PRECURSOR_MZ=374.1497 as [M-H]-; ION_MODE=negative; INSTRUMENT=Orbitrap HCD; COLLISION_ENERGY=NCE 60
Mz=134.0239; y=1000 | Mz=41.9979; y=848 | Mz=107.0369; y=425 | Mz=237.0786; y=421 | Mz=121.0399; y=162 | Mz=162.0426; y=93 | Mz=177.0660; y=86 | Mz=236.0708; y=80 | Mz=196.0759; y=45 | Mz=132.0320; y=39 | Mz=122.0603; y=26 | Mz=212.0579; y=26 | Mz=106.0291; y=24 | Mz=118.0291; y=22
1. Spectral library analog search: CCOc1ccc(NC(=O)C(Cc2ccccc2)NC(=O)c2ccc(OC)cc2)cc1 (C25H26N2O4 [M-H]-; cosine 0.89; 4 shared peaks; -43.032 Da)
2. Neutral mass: 375.1583
3. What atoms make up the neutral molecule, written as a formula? C22H21N3O3
4. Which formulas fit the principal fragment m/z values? 237.0786 C15H11NO2-; 134.0239 C7H4NO2-; 121.0399 C6H5N2O-; 107.0369 C6H5NO-; 41.9979 CNO-
5. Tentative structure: c1cc(NC(=O)C(Cc2ccccc2)NC(=O)c2cccnc2)ccc1OC
